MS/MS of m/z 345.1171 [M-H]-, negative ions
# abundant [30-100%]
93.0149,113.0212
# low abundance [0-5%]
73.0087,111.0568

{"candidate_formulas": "C17H16F2N4O2 (+0.7 ppm), C10H22N2O11 (+5.8 ppm), C13H27ClO6S (+7.8 ppm), C12H14F4N8 (-9.8 ppm); 82 CHNOPSFCl formulas within 10 ppm", "formula": "C17H16F2N4O2", "precursor_ion": "C17H15F2N4O2-", "fragments": "113.0212 C6H3F2-, 111.0568 C5H7N2O-, 93.0149 C6H2F-", "smiles": "O=C(Nc1ccncc1)N1CCN(C(=O)c2ccc(F)cc2F)CC1", "name": "4-(2,4-difluorobenzoyl)-N-(pyridin-4-yl)piperazine-1-carboxamide", "instrument": "Bruker timsTOF Pro 2", "collision_energy": "40 eV", "ccs": "184.4"}
